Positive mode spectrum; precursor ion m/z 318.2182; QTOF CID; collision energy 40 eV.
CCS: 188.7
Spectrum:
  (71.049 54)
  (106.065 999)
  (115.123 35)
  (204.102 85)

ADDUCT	[M+H]+
FORMULA	C18H27N3O2
SMILES	CCN1CCN(Cc2ccc(NC(=O)C3CCCO3)cc2)CC1
